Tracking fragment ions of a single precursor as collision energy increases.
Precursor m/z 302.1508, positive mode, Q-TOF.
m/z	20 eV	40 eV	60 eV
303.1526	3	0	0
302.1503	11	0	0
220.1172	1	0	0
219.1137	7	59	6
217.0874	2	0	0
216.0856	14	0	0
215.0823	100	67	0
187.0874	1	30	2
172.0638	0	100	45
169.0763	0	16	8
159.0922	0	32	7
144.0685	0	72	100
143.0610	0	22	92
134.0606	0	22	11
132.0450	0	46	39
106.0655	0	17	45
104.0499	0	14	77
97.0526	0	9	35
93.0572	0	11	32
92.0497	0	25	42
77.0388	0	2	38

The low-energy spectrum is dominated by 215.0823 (C12H11N2O2+), the high-energy spectrum by 144.0685 (C9H8N2+).
{"adduct": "[M+H]+", "formula": "C16H19N3O3", "smiles": "Cc1cc(CNc2cccc(C(=O)N3CCOCC3)c2)no1"}
